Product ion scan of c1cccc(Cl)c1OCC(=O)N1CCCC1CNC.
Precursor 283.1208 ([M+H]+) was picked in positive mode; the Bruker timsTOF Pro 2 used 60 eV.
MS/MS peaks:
BEGIN PEAKS
67.042/6 C4H5N+
67.054/3 C5H7+
68.049/81 C4H6N+
70.065/14 C4H8N+
75.023/6 C6H3+
77.038/21 C6H5+
80.049/2 C5H6N+
82.065/100 C5H8N+
83.072/37 C5H9N+
84.080/18 C5H10N+
96.081/36 C6H10N+
97.052/8 C5H7NO+
97.088/25 C6H11N+
111.000/25 C6H4Cl+
112.076/16 C6H10NO+
113.015/7 C6H6Cl+
124.076/16 C7H10NO+
125.083/15 C7H11NO+
141.009/3
END PEAKS
CCS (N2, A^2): 163.2
